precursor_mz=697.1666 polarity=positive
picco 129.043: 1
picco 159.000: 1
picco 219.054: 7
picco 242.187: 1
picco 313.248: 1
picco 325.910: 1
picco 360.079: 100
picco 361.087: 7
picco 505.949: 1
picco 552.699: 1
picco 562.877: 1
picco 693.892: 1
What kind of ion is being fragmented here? [2M+Na]+. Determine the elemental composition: C18H15N3O2S. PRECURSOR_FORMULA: C36H30N6NaO4S2+. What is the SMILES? Cc1ccc(-c2ccc(=O)n(CCOc3ccc(C#N)cc3)n2)s1. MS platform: Bruker timsTOF Pro 2. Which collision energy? 40 eV. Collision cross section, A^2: 231.9.
